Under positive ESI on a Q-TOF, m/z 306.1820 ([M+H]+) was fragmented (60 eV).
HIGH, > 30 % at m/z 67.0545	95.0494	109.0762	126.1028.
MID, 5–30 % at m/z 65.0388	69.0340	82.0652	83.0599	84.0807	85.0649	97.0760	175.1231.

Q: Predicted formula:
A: C16H23N3O3
Q: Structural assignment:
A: O=C(N1CCCC(c2noc(C3CC3)n2)C1)C1(O)CCCC1
